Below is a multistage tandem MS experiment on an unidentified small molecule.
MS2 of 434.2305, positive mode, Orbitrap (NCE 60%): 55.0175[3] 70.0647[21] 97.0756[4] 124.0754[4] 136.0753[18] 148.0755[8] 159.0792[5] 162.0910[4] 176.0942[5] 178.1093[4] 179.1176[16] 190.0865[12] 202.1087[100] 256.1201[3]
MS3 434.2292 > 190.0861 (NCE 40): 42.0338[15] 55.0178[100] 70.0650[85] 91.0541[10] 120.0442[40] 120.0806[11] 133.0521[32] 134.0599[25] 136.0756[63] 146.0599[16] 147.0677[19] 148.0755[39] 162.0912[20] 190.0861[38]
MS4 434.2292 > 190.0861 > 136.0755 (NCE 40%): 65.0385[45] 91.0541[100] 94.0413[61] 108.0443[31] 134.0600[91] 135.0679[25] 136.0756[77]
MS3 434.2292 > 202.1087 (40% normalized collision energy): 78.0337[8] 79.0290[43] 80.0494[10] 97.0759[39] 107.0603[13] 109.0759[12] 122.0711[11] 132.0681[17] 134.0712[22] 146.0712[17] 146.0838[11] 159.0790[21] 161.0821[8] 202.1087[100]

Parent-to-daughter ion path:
C23H28N7O2+ -(C12H16N6)-> C11H12NO2+ -(C3H2O)-> C8H10NO+
C23H28N7O2+ -(C13H16N2O2)-> C10H12N5+
Ion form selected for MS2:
[M+H]+
Predicted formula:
C23H27N7O2
2D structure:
c1(O)ccc(N2CCN(C(=O)C3CN(c4cc(-n5nc(C)cc5C)ncn4)C3)CC2)cc1
